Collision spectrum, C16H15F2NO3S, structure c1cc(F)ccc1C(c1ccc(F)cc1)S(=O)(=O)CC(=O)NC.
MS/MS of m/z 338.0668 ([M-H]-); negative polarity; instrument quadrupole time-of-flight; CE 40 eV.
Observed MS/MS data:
INTENSE, >30%: 63.963 135.000 215.068
MODERATE, 5-30%: 195.061 201.053 213.053 217.085
FAINT, <5%: 121.045 197.077 203.066
